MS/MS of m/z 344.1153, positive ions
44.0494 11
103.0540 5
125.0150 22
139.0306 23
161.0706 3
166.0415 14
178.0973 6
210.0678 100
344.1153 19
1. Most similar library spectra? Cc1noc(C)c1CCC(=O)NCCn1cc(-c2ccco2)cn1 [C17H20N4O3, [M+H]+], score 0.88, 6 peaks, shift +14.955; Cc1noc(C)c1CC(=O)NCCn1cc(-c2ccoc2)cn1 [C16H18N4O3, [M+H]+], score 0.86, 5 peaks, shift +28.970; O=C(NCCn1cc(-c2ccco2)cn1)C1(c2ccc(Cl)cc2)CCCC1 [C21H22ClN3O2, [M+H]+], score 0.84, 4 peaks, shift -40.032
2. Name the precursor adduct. [M+H]+
3. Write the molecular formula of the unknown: C18H18ClN3O2
4. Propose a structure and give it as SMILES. O=C(CCc1cccc(Cl)c1)NCCn1cc(-c2ccoc2)cn1
5. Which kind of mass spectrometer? Orbitrap ID-X
6. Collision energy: NCE 20/30/60 merged
